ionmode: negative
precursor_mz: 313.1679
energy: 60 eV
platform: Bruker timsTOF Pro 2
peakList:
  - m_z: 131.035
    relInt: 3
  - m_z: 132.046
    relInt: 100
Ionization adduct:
[M-H]-
So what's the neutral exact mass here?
314.1743
Formula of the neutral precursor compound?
C17H22N4O2
If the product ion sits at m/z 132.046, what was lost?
C9H15N3O
Best-matching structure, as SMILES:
CNC(=O)c1ccc(C)c(NC(=O)c2cc(C(C)C)nn2C)c1
